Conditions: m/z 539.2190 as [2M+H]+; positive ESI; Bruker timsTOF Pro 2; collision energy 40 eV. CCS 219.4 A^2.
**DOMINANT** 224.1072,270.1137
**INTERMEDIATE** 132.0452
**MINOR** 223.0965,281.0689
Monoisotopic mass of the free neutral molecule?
269.1052
Identify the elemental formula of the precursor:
C32H31N2O6+
Deduce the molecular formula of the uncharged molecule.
C16H15NO3
What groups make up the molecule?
carboxylic acid; amide; benzene ring
Suggested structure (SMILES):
Cc1cccc(C(=O)Nc2cccc(CC(=O)O)c2)c1
Which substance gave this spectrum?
2-[3-(3-methylbenzamido)phenyl]acetic acid
